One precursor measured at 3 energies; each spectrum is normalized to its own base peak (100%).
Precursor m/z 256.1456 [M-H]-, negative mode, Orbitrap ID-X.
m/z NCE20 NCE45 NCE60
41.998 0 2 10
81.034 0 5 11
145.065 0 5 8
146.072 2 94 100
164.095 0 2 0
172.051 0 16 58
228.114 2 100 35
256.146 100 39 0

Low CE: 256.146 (C15H18N3O-) most intense. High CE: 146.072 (C8H8N3-) most intense.
MS2 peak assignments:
228.114 C13H14N3O-, 172.051 C9H6N3O-, 146.072 C8H8N3-, 81.034 C5H5O-
Formula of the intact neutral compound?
C15H19N3O
Give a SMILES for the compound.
n12cccc(C)c1ncc2NC(=O)C(C)C1CCC1
